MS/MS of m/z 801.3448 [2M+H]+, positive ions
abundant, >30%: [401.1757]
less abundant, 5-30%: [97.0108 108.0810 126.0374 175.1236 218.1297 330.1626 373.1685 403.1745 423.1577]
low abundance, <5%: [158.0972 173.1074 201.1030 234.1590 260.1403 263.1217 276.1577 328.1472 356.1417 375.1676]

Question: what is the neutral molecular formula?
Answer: C19H24N6O2S
Question: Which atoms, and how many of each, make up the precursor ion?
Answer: C38H49N12O4S2+
Question: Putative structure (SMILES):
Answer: CC(=O)N(Cc1ccsc1)C1CC12CCN(C(=O)C1(n3cnnn3)CC1)CC2
Question: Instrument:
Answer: Bruker timsTOF Pro 2
Question: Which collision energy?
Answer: 20/40/60 eV combined
Question: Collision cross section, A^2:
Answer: 275.3
